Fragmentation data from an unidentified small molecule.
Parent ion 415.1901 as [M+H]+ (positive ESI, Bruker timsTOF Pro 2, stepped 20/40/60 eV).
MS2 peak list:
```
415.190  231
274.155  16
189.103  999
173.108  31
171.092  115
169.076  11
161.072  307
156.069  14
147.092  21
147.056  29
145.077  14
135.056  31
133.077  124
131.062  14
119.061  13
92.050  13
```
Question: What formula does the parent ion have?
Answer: C22H28ClN4O2+
Question: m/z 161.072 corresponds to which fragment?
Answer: C9H9N2O+
Question: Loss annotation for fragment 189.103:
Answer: C11H15ClN2O
Question: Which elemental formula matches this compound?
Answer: C22H27ClN4O2
Question: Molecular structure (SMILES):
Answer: c1cc(CNC(=O)CN(CC)C(=O)c2cccnc2N2CCCCC2)ccc1Cl
